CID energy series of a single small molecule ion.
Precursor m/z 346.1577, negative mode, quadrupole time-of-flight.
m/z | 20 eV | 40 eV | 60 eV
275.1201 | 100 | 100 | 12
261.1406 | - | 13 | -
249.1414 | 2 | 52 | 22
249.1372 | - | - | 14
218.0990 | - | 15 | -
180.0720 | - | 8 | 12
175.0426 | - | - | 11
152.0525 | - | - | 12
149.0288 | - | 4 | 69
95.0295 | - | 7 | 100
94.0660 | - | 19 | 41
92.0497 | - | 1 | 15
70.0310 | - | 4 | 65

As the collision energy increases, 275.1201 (C15H16FN2O2-) gives way to 95.0295 (C6H4F-) as the dominant ion.
ADDUCT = [M-H]-
FRAGMENTS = 275.1201 C15H16FN2O2-, 261.1406 C15H18FN2O-, 249.1414 C14H18FN2O-, 218.0990 C13H13FNO-, 180.0720 C9H9FN2O-, 152.0525 C8H7FNO-, 149.0288 C8H4FNO-, 95.0295 C6H4F-
FORMULA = C18H22FN3O3
SMILES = O=C1CCN(CC(=O)NC(c2ccc(F)cc2)C2CCCC2)C(=O)N1
